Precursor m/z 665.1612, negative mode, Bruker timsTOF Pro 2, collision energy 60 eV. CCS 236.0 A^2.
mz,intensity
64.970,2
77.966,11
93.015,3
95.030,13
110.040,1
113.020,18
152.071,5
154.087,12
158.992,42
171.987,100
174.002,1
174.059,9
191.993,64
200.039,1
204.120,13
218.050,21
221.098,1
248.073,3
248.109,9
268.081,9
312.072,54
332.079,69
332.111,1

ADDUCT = [2M-H]-
FORMULA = C14H17F2NO4S
SMILES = O=C(O)C1CCC(CNS(=O)(=O)c2c(F)cccc2F)CC1
